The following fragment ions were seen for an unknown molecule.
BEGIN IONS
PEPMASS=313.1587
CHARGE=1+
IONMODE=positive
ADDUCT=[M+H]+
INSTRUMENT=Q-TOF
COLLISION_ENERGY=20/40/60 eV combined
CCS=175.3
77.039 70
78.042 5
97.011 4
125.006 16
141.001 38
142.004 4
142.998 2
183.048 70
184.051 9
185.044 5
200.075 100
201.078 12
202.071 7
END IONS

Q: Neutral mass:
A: 312.1508
Q: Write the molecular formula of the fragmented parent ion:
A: C15H25N2O3S+
Q: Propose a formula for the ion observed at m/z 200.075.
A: C9H14NO2S+
Q: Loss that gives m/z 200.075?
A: C6H11NO
Q: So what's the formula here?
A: C15H24N2O3S
Q: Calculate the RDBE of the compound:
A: 5
Q: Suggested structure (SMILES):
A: CC(C)C(C)NC(=O)NCCCS(=O)(=O)c1ccccc1
